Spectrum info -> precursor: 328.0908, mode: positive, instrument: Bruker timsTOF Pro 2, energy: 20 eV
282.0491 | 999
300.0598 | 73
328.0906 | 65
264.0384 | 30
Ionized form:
[M+H]+
Which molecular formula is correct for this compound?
C14H12F3N3O3
Neutral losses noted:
C2H4 (ethylene) to 300.0598, C2H6O (ethanol) to 282.0491
What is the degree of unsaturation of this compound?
9
SMILES:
CCOC(=O)c1cc(NC(=O)Cc2cc(F)c(F)cc2F)[nH]n1
